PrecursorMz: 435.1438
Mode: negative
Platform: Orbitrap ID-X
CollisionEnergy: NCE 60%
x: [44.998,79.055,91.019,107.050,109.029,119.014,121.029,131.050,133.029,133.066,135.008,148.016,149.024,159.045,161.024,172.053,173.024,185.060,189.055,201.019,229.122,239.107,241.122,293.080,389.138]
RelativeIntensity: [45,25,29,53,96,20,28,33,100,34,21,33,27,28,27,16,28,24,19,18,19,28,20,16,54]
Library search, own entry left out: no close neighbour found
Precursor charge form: [M-H]-
Formula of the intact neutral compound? C25H24O7
Assign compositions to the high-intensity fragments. 389.138 C24H21O5-; 159.045 C10H7O2-; 148.016 C8H4O3-; 133.029 C8H5O2-; 109.029 C6H5O2-; 107.050 C7H7O-; 91.019 C6H3O-; 44.998 CHO2-
Name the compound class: Isoflavonoids / Isoflavans
Structural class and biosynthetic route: Shikimates and Phenylpropanoids; Isoflavonoids
Report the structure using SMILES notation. CC(C)=CCc1c2c(c(O)c3c1OC1Oc4cc(O)ccc4C1(O)C3=O)C=CC(C)(C)O2
Compound: Erysenegalensein J
List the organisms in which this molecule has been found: Erythrina senegalensis
